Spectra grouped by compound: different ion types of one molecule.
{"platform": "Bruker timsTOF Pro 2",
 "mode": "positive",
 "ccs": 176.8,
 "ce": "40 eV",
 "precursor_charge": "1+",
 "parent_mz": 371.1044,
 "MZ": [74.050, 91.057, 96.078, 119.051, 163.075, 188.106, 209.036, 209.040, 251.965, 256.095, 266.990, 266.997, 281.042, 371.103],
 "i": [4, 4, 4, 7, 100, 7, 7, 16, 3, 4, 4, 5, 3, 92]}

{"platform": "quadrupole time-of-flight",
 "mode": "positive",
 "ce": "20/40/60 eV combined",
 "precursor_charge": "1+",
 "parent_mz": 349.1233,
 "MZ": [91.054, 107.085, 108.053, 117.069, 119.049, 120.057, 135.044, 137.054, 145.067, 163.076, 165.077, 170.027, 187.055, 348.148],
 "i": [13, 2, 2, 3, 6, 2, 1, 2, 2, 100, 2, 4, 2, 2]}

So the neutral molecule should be 348.1152 from 371.1044 as [M+Na]+; 348.1160 from 349.1233 as [M+H]+.
Which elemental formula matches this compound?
C17H20N2O4S
Which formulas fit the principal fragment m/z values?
from the [M+H]+ precursor, 170.027 C7H8NO2S+, 163.076 C10H11O2+, 119.049 C8H7O+, 91.054 C7H7+
Please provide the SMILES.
c12ccc(C(C)NC(=O)CCn3c(C)csc3=O)cc1OCCO2
